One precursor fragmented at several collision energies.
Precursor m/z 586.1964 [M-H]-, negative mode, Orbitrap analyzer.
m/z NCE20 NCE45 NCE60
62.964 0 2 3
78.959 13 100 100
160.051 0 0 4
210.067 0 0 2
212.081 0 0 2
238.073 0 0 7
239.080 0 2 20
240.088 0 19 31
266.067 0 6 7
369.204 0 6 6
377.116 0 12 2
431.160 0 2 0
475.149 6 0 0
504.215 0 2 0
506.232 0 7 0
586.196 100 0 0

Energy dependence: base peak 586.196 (C26H30FN7O6P-) at low CE -> 78.959 (O3P-) at high CE.
1. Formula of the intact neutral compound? C26H31FN7O6P
2. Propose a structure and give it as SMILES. CCN(CCCOc1ccc2c(Nc3cc(CC(=O)Nc4cccc(F)c4)[nH]n3)ncnc2c1)CCOP(=O)(O)O
3. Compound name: Barasertib
